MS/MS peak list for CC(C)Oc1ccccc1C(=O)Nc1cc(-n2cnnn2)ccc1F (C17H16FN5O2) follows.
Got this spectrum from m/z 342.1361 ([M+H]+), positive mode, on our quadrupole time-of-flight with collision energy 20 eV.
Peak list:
121.0287 100
152.0634 79
163.0767 77
272.0825 31
145.0650 25
132.0547 19
121.0651 9
299.1184 8
273.0770 8
145.0604 6
194.1073 3
125.0502 3
273.0910 3
164.0753 3
133.0626 2
178.0424 2
CCS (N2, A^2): 254.4
